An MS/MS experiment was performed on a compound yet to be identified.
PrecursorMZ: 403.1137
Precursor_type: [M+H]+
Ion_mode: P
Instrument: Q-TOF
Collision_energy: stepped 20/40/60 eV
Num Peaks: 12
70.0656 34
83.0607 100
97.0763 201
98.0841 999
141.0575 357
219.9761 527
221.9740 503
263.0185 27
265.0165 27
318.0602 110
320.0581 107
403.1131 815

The [M+H]+ assignment implies a neutral mass of 403.1137 - 1.0073 = 402.1064 Da.
Elemental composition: C19H23BrN4O, +2.2 ppm, RDBE 10.
Observed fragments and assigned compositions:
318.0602 C15H17BrN3+, loss of C4H7NO
219.9761 C10H7BrN+, loss of C9H17N3O
141.0575 C10H7N+, loss of C9H17BrN3O
98.0841 C5H10N2+, loss of C14H14BrN2O
97.0763 C5H9N2+, loss of C14H15BrN2O
Substructure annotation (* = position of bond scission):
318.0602 *CN1CCN(Cc2cc(Br)cc3cccnc23)CC1
219.9761 *Cc1cc(Br)cc2cccnc12
141.0575 *Cc1cc(*)cc2cccnc12
The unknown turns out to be 2-{4-[(6-bromoquinolin-8-yl)methyl]piperazin-1-yl}-N-cyclopropylacetamide; its formula is C19H23BrN4O and its SMILES is O=C(CN1CCN(Cc2cc(Br)cc3cccnc23)CC1)NC1CC1.
